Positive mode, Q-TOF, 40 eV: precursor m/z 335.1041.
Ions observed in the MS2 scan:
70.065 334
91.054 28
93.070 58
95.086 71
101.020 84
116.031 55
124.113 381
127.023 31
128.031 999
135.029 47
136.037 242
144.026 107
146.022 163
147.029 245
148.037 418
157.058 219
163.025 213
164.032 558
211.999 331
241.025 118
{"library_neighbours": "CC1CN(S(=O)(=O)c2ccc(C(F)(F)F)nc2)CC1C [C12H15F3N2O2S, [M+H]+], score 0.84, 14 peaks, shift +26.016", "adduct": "[M+H]+", "neutral_mass": "334.0963", "formula": "C14H17F3N2O2S", "precursor_ion": "C14H18F3N2O2S+", "fragments": "211.999 C6H5F3NO2S+; 148.037 C6H5F3N+; 128.031 C6H4F2N+; 124.113 C8H14N+; 70.065 C4H8N+", "smiles": "CN(CC1CC=CCC1)S(=O)(=O)c1ccc(C(F)(F)F)nc1"}
